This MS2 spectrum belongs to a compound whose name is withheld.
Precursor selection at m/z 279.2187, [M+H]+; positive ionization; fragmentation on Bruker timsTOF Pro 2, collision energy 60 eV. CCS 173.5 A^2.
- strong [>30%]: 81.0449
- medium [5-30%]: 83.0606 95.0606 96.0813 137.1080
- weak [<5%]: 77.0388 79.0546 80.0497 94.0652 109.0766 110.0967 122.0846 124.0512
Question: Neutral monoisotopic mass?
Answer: 278.2107
Question: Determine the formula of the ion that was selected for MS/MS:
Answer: C15H27N4O+
Question: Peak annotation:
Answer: 137.1080 C8H13N2+; 96.0813 C6H10N+; 95.0606 C5H7N2+; 83.0606 C4H7N2+; 81.0449 C4H5N2+
Question: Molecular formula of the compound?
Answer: C15H26N4O
Question: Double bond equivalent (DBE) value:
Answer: 5
Question: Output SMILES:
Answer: CC(C)Cn1ccnc1CNC(=O)NC1CCCC1C
Question: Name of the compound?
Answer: 1-(2-methylcyclopentyl)-3-{[1-(2-methylpropyl)-1H-imidazol-2-yl]methyl}urea
